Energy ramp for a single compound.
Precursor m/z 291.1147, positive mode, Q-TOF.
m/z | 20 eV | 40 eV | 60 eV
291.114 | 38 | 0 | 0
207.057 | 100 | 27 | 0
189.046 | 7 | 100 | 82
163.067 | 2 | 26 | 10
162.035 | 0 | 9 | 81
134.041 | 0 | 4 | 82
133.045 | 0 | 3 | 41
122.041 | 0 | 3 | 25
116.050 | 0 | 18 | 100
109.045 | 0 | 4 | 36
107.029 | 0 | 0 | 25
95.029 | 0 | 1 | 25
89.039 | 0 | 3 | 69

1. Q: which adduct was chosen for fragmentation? [M+H]+
2. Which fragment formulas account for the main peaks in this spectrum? 207.057 C10H8FN2O2+; 189.046 C10H6FN2O+; 163.067 C9H8FN2+; 109.045 C7H6F+; 95.029 C6H4F+
3. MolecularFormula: C15H15FN2O3
4. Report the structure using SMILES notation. O=C(OC1CCOCC1)c1c[nH]nc1-c1ccccc1F
